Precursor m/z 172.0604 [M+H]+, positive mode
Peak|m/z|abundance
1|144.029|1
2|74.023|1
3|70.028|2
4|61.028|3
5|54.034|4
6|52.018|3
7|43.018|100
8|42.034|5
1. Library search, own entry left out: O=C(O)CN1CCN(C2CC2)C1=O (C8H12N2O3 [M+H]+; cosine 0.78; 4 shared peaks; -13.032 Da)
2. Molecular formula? C7H9NO4
3. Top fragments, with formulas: 54.034 C3H4N+, 43.018 C2H3O+
4. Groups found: carboxylic acid
5. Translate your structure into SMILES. CCOc1oc(C)nc1C(=O)O
6. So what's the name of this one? 5-Ethoxy-2-methyloxazole-4-carboxylic acid
7. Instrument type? Orbitrap ID-X
8. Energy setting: 60% (normalized)
